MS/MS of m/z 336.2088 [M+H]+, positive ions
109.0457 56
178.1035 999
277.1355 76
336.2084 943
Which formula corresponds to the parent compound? C18H26FN3O2
Which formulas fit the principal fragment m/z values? 277.1355 C15H18FN2O2+; 178.1035 C11H13FN+; 109.0457 C7H6F+
Are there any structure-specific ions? 109.0457 = fluorobenzyl
Molecular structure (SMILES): CC(C)NC(=O)CCNC(=O)C1CCCN1Cc1ccc(F)cc1
Putative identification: 3-({1-[(4-fluorophenyl)methyl]pyrrolidin-2-yl}formamido)-N-(propan-2-yl)propanamide
Instrument: Bruker timsTOF Pro 2
Energy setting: 20 eV
Collision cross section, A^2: 184.2
